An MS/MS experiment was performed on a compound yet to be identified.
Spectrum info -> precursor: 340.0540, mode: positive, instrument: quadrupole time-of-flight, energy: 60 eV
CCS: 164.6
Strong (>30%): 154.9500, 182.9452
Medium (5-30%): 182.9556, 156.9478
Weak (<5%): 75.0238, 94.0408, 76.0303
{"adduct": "[M+H]+", "formula": "C15H18BrNO3", "smiles": "C1CC(CC(=O)O)CCN(C(=O)c2ccccc2Br)C1"}
